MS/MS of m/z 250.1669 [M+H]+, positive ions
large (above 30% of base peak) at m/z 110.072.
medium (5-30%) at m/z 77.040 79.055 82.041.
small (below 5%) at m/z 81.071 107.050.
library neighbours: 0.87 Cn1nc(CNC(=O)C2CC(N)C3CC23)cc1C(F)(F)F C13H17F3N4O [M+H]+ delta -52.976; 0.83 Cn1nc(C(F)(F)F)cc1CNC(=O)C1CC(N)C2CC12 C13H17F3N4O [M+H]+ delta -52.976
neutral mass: 249.1590
formula: C12H19N5O
smiles: CCn1ncc(CNC(=O)C2CC(N)C3CC23)n1
instrument: Bruker timsTOF Pro 2
collision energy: 40 eV
ccs: 165.8
